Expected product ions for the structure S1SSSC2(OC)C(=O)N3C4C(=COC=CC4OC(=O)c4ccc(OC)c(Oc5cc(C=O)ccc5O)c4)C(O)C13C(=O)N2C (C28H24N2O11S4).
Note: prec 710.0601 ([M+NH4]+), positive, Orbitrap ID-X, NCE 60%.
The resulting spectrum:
DOMINANT:
209.0451; 234.0641; 244.0486; 245.0563; 249.0875; 271.0609; 285.0766
INTERMEDIATE:
72.0445; 132.0448; 146.0604; 148.0396; 176.0349
